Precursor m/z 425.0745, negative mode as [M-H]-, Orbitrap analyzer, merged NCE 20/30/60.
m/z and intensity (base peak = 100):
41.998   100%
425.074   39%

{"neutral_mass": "426.0820", "candidate_formulas": "C20H18N4O3S2 (-0.6 ppm), C17H16F2N4O5S (+1.9 ppm), C16H18ClF3N2O6 (+2.9 ppm), C14H14F4N4O7 (+4.5 ppm), C19H14F4N2O5 (-4.9 ppm); 144 CHNOPSFCl formulas within 5 ppm", "formula": "C20H18N4O3S2", "precursor_ion": "C20H17N4O3S2-", "rdbe": "14", "smiles": "CCc1nc(-c2cccc(-c3noc(CNS(=O)(=O)c4ccccc4)n3)c2)cs1", "name": "N-({3-[3-(2-ETHYL-1,3-THIAZOL-4-YL)PHENYL]-1,2,4-OXADIAZOL-5-YL}METHYL)BENZENESULFONAMIDE"}
